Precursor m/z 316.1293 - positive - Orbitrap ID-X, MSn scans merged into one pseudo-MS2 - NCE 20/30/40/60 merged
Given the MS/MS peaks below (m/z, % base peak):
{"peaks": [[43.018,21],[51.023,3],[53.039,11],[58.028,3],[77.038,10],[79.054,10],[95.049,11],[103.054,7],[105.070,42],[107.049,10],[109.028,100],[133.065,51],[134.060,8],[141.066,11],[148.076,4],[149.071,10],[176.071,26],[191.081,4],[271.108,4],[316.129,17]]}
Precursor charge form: [M+H]+
Exact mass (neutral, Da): 315.1219
Ion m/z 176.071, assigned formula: C10H10NO2+
Peaks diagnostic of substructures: 77.038 = phenyl
Which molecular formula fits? C16H17N3O4
Does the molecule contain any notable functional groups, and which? amide, benzene ring, furan
Structure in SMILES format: CC(=NNC(=O)c1ccoc1C)c1ccccc1OCC(N)=O
